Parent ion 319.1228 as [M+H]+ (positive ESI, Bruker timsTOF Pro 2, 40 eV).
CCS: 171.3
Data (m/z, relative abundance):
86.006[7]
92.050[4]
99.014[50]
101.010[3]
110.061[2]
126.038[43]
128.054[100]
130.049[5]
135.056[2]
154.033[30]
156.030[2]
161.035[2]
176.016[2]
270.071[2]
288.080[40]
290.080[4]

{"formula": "C15H18N4O2S", "smiles": "CCCc1ncc(C(=O)Nc2cccc(NC(=O)NC)c2)s1"}
